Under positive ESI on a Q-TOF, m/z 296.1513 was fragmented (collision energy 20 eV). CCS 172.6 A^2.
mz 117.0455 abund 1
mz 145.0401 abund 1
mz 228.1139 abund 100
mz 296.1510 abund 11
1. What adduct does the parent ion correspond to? [M+H]+
2. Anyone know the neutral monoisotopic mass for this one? 295.1433
3. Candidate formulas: C16H17N5O (+2.4 ppm), C12H25NO5S (-4.5 ppm), C15H21NO5 (+6.9 ppm); 21 CHNOPSFCl formulas within 10 ppm
4. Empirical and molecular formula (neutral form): C16H17N5O
5. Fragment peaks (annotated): 228.1139 C13H14N3O+
6. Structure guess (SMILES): Cc1nc(C(=O)N2CCCC2Cn2cccn2)ccc1C#N
